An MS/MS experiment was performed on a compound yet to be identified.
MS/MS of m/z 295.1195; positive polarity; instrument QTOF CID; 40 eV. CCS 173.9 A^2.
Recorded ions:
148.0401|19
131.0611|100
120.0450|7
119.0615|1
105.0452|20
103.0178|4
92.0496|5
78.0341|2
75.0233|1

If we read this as [M+H]+, the neutral should be 295.1195 - 1.0073 = 294.1122 Da.
Accurate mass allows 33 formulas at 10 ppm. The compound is C16H14N4O2 (+1.9 ppm, 12 rings plus double bonds).
Explaining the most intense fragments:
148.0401 C8H6NO2+, loss of C8H9N3
131.0611 C8H7N2+, loss of C8H8N2O2
120.0450 C7H6NO+, loss of C9H9N3O
103.0178 C7H3O+, loss of C9H12N4O
92.0496 C6H6N+, loss of C10H9N3O2
Fragment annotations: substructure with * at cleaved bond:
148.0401 *C(=O)c1cccc(C(N)=O)c1
131.0611 *Cc1cn2ccccc2n1
120.0450 *c1cccc(C(N)=O)c1
Final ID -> c1cc(C(N)=O)cc(C(=O)NCc2cn3ccccc3n2)c1 | C16H14N4O2
